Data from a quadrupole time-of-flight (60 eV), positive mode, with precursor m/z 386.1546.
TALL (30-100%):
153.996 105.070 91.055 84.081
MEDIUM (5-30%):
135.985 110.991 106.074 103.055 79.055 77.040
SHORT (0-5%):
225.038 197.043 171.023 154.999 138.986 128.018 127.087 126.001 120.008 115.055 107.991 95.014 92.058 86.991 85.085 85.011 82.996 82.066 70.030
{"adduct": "[M+H]+", "formula": "C20H23N3O3S", "smiles": "C1CC(NC(=O)c2cc(C(N)=O)cs2)CCN1C(=O)CCc1ccccc1"}
